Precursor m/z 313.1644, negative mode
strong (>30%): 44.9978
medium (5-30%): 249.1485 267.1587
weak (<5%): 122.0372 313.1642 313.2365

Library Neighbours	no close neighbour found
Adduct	[M+HCOO]-
Neutral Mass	268.1675
Formula	C15H24O4
Fragments	267.1587 C15H23O4-, 249.1485 C15H21O3-
Smiles	C=C(C)C1CC(O)C(C)C12CC(O)C1(C)OC1C2O
Instrument	Orbitrap ID-X
Collision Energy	stepped or merged NCE 15/20/60
